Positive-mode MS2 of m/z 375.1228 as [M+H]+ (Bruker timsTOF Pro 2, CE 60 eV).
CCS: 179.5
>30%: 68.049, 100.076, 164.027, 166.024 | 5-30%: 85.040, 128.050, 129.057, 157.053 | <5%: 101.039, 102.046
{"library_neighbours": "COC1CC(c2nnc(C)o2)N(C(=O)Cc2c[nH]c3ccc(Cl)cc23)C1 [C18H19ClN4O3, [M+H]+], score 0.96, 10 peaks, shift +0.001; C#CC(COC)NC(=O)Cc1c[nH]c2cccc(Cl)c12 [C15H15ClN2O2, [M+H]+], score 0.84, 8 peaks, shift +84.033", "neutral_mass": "374.1146", "formula": "C18H19ClN4O3", "precursor_ion": "C18H20ClN4O3+", "groups": "amide, methoxy, benzene ring, indole, pyrrolidine, aryl chloride", "smiles": "c1(C)nnc(C2CC(OC)CN2C(=O)Cc2c[nH]c3cc(Cl)ccc23)o1"}
